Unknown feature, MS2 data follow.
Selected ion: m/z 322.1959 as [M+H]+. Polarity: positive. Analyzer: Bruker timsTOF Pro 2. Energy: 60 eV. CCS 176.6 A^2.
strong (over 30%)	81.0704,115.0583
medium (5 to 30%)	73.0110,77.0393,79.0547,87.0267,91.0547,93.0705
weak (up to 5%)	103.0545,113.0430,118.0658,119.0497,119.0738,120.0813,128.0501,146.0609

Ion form [M+H]+; neutral M computed as 322.1959 - 1.0073 = 321.1886.
Accurate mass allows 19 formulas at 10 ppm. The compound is C17H27N3OS (+3.5 ppm, 6 rings plus double bonds).
With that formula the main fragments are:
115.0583 C6H11S+, loss of C11H17N3O
91.0547 C7H7+, loss of C10H21N3OS; benzyl/tropylium
81.0704 C6H9+, loss of C11H19N3OS
79.0547 C6H7+, loss of C11H21N3OS
77.0393 C6H5+, loss of C11H23N3OS; phenyl
Explained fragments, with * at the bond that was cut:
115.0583 *CC1(C)CCCS1
79.0547 *c1ccc(*)cc1
77.0393 *c1ccc(*)cc1
Annotation: CN(C)Cc1ccc(CNC(=O)NCC2(C)CCCS2)cc1, C17H27N3OS
